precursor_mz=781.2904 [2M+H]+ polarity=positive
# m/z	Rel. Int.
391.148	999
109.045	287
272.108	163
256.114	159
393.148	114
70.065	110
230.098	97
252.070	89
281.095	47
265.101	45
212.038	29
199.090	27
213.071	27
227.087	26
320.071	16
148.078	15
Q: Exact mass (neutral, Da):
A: 390.1413
Q: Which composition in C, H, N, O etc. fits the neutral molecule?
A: C20H23FN2O3S
Q: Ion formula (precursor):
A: C40H47F2N4O6S2+
Q: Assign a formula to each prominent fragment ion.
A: 256.114 C16H15FNO+, 109.045 C7H6F+, 70.065 C4H8N+
Q: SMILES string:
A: C1CCCN1S(=O)(=O)c1ccc(C)c(C(=O)N(C)Cc2cccc(F)c2)c1
Q: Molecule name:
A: N-[(3-fluorophenyl)methyl]-N,2-dimethyl-5-(pyrrolidine-1-sulfonyl)benzamide
Q: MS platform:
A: Bruker timsTOF Pro 2
Q: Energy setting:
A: 60 eV
Q: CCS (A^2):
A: 268.6
